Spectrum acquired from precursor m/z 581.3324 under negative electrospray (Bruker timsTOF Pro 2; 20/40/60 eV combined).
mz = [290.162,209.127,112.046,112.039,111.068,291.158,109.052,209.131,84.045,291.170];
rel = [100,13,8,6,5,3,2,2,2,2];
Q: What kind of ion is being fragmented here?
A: [2M-H]-
Q: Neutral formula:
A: C14H21N5O2
Q: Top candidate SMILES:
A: CN(Cc1nnc[nH]1)C(=O)C1CC(=O)N(C2CCCC2)C1
